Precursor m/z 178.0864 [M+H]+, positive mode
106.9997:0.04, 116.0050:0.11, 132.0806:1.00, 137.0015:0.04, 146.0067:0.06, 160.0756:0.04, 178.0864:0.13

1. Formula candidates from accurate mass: C10H11NO2 (+0.8 ppm)
2. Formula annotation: C10H11NO2
3. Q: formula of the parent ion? C10H12NO2+
4. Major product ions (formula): 160.0756 C10H10NO+; 132.0806 C9H10N+
5. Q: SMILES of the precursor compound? O=C(O)C1(Nc2ccccc2)CC1
6. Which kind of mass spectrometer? Orbitrap ID-X
7. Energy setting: NCE 15
